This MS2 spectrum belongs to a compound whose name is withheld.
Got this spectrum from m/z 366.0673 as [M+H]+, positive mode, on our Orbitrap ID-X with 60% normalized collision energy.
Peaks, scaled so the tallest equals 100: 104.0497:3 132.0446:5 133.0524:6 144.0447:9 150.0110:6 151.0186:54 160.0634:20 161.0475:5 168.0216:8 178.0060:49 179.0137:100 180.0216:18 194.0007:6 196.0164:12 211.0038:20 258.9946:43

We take [M+H]+, so the intact neutral weighs 366.0673 - 1.0073 = 365.0600 Da.
Mass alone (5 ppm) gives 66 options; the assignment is C16H16ClN3O3S, error -0.2 ppm, RDBE 10.
Formulas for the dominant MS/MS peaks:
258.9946 C9H8ClN2O3S+, loss of C7H9N
180.0216 C9H7ClNO+, loss of C7H10N2O2S
178.0060 C9H5ClNO+, loss of C7H12N2O2S
150.0110 C8H5ClN+, loss of C8H12N2O3S
144.0447 C9H6NO+, loss of C7H11ClN2O2S
132.0446 C8H6NO+, loss of C8H11ClN2O2S
104.0497 C7H6N+, loss of C9H11ClN2O3S
Bond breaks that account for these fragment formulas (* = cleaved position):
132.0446 *C(=O)N(*)c1ccccc1C
104.0497 *N(*)c1ccccc1C
Our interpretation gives BIDD:GT0410 (C16H16ClN3O3S): Cc1ccccc1N1C(=O)c2cc(S(N)(=O)=O)c(Cl)cc2NC1C
